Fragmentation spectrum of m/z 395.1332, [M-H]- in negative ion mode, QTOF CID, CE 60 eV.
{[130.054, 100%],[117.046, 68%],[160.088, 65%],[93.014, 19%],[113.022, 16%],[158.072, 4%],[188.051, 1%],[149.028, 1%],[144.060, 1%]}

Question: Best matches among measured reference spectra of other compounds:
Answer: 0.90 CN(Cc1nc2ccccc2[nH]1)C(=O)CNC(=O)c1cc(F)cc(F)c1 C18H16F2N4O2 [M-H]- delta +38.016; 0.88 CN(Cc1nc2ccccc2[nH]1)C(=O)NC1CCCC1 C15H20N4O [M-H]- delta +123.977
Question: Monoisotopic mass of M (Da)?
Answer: 396.1398
Question: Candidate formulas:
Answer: C21H18F2N4O2 (+1.8 ppm), C18H31Cl2O3P (+4.3 ppm), C16H26F6S2 (+6.2 ppm), C11H22F2N10S2 (-8.5 ppm), C11H21F5N6O2S (+9.6 ppm); 151 CHNOPSFCl formulas within 10 ppm
Question: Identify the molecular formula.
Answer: C21H18F2N4O2
Question: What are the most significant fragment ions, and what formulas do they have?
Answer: 160.088 C9H10N3-, 158.072 C9H8N3-, 130.054 C8H6N2-, 117.046 C7H5N2-, 113.022 C6H3F2-, 93.014 C6H2F-
Question: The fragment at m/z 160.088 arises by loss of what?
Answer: C12H7F2NO2
Question: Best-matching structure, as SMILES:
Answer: C(CC(=O)N(C)Cc1nc2ccccc2[nH]1)c1ncc(-c2c(F)cccc2F)o1
Question: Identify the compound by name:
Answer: N-[(1H-1,3-benzodiazol-2-yl)methyl]-3-[5-(2,6-difluorophenyl)-1,3-oxazol-2-yl]-N-methylpropanamide
